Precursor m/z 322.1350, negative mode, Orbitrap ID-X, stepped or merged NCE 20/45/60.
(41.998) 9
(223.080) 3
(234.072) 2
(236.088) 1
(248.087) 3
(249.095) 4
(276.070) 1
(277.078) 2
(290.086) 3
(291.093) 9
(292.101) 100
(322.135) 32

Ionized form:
[M-H]-
Which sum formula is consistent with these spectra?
C19H18FN3O
Annotated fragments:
292.101 C18H13FN2O-, 291.093 C18H12FN2O-, 249.095 C17H12FN-, 41.998 CNO-
Diagnostic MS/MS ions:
41.998 = cyanate
Class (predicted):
Indoles and derivatives / Indoles
Does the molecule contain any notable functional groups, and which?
lactam; secondary amine; benzene ring; indole; aryl fluoride
Compound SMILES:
CNCc1ccc(-c2[nH]c3cc(F)cc4c3c2CCNC4=O)cc1
Substance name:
Rucaparib
